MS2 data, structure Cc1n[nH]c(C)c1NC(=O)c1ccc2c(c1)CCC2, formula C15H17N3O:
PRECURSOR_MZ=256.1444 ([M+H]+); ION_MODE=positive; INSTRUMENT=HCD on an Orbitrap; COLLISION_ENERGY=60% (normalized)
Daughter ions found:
{"peaks": [[145.0644,1.00],[115.0539,0.58],[135.0801,0.58],[145.0759,0.45],[91.0538,0.25],[117.0695,0.09],[95.0600,0.06],[110.0709,0.06],[42.0337,0.04],[116.0617,0.02]]}
